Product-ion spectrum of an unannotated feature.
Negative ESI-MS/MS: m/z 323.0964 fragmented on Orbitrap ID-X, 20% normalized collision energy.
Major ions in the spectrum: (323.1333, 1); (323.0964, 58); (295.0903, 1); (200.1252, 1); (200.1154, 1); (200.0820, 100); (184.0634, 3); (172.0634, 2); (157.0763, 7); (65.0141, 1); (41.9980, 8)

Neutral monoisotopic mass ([M-H]-): 323.0964 + 1.0073 = 324.1037 Da
Accurate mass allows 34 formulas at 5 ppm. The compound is C17H16N4OS (-2.5 ppm, 12 rings plus double bonds).
Subformula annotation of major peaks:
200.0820 C11H10N3O-, loss of C6H5NS
184.0634 C11H8N2O-, loss of C6H7N2S
157.0763 C10H9N2-, loss of C7H6N2OS
41.9980 CNO-, loss of C16H15N3S; cyanate
The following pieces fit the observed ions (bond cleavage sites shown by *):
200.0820 *NC(=O)c1cc(-c2ccc(C)cc2)n[nH]1
184.0634 *C(=O)c1cc(-c2ccc(C)cc2)n[nH]1
157.0763 *c1cc(-c2ccc(C)cc2)n[nH]1
Spectrum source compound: Cc1ccc(-c2cc(C(=O)NN=Cc3sccc3C)[nH]n2)cc1, C17H16N4OS.
